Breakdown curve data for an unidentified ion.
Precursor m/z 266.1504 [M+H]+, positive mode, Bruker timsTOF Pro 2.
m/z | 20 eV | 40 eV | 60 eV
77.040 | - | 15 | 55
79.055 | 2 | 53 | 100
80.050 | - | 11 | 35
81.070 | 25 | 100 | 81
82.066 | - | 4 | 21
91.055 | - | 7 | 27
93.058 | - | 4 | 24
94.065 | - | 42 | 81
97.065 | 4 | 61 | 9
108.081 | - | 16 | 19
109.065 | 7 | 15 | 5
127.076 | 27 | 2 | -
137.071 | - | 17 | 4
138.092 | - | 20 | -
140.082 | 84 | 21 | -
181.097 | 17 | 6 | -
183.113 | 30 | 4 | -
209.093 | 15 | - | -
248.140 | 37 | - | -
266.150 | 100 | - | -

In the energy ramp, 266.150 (C13H20N3O3+) starts as the base peak and 79.055 (C6H7+) ends as it.
Q: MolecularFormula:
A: C13H19N3O3
Q: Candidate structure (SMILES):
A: C(=O)(Cc1noc(C2CCCOCC2)n1)NC1CC1
Q: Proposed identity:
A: N-cyclopropyl-2-[5-(oxepan-4-yl)-1,2,4-oxadiazol-3-yl]acetamide
